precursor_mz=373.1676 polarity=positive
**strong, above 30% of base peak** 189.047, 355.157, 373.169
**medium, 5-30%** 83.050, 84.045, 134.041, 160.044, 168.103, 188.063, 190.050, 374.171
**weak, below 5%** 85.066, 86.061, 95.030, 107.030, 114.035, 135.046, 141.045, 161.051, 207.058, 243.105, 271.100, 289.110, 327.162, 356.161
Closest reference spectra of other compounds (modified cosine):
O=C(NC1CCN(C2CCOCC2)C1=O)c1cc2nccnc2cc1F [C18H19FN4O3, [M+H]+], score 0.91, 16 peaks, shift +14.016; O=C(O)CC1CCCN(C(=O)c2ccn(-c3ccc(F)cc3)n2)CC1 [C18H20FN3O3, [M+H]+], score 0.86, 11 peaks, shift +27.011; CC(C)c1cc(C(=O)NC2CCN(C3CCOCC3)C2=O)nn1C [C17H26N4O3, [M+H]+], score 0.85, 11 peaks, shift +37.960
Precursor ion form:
[M+H]+
Give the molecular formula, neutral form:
C19H21FN4O3
Major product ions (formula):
355.157 C19H20FN4O2+; 189.047 C10H6FN2O+; 188.063 C10H7FN3+; 160.044 C9H5FN2+; 84.045 C4H6NO+
What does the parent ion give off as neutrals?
H2O (water) to 355.157
Connectivity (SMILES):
O=C(NC1CCN(C2CCOCC2)C1=O)c1ccn(-c2ccccc2F)n1
Instrument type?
Bruker timsTOF Pro 2
Collision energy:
20/40/60 eV combined
CCS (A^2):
193.7
